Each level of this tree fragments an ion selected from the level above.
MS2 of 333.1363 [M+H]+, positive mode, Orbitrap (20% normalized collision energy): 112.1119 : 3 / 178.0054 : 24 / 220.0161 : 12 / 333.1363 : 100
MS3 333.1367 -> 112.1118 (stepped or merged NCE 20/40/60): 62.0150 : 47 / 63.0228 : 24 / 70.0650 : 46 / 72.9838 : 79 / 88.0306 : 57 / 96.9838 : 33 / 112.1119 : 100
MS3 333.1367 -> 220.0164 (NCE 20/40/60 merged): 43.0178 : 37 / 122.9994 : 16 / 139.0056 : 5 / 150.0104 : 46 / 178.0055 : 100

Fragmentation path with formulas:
C18H22ClN2O2+ -(C11H8ClNO2)-> C7H14N+
C18H22ClN2O2+ -(C7H15N)-> C11H7ClNO2+
{"formula": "C18H21ClN2O2", "smiles": "Cc1onc(-c2ccccc2Cl)c1C(=O)N1CC(C)CC(C)C1", "name": "1-{[3-(2-chlorophenyl)-5-methyl-4-isoxazolyl]carbonyl}-3,5-dimethylpiperidine"}
